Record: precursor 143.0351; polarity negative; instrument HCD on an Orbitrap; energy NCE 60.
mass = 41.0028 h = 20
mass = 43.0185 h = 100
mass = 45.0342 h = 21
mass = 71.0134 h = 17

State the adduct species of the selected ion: [M-H]-
Neutral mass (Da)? 144.0423
Empirical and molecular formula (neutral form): C6H8O4
Write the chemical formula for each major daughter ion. 71.0134 C3H3O2-; 45.0342 C2H5O-; 43.0185 C2H3O-; 41.0028 C2HO-
Candidate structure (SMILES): CCOC(=O)C=CC(=O)O
Title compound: Monoethyl
